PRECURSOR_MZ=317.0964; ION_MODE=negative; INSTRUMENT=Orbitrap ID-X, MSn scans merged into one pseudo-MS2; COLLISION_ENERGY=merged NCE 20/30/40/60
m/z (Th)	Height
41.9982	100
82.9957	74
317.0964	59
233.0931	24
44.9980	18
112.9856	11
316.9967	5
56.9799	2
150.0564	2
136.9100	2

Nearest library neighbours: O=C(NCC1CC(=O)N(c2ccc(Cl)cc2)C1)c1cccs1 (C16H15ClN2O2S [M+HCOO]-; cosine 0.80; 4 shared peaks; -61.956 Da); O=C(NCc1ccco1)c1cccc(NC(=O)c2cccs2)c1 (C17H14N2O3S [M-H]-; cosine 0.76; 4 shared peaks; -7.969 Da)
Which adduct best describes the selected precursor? [M-H]-
Which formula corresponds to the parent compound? C16H18N2O3S
Which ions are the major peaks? 233.0931 C12H13N2O3-, 82.9957 C4H3S-, 41.9982 CNO-
Do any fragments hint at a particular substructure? 41.9982 = cyanate
Structure, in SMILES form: COc1c(C)cccc1C(=O)NCCNC(=O)c1cccs1
Chemical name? N-(2-{[(2-methoxy-3-methylphenyl)carbonyl]amino}ethyl)thiophene-2-carboxamide
